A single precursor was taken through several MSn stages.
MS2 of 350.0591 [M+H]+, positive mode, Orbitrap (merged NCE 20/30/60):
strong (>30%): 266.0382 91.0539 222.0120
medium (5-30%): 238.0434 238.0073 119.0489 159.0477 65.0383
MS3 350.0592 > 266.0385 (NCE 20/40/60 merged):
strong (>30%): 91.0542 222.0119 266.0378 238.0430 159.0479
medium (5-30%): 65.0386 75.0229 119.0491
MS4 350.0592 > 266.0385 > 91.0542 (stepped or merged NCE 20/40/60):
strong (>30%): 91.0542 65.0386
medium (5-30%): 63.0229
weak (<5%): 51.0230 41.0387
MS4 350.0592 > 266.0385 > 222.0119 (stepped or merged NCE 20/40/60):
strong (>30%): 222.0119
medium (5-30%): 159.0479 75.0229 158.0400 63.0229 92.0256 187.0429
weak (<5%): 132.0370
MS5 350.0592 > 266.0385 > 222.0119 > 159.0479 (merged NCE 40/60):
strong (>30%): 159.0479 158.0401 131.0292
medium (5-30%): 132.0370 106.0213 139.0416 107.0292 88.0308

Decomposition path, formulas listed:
C17H14ClFNO4+ -(C4H4O2)-> C13H10ClFNO2+ -(C6H3ClFNO2)-> C7H7+
C17H14ClFNO4+ -(C4H4O2)-> C13H10ClFNO2+ -(C2H4O)-> C11H6ClFNO+ -(CClO)-> C10H6FN+
1. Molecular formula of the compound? C17H13ClFNO4
2. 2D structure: C#CCOC(=O)C(C)Oc1ccc(Oc2ncc(Cl)cc2F)cc1
3. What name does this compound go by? Clodinafop-Propargyl
